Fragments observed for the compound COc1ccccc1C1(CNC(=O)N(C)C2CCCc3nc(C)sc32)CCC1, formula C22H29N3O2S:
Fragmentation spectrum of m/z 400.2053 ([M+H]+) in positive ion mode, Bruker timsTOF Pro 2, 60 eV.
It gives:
- 0-5%: 167.0644 [C8H11N2S+] 118.0656 [C8H8N+]
- 5-30%: 70.0656 [C4H8N+] 85.0110 91.0548 [C7H7+] 121.0656 [C8H9O+] 154.0582 181.0803 [C9H13N2S+] 183.0955 [C9H15N2S+] 77.0390 [C6H5+] 94.0663 [C6H8N+] 142.0697 [C7H12NS+] 114.0381 [C5H8NS+]
- 30-100%: 152.0538 [C8H10NS+] 111.0269 [C6H7S+] 126.0381 [C6H8NS+]
CCS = 196.5
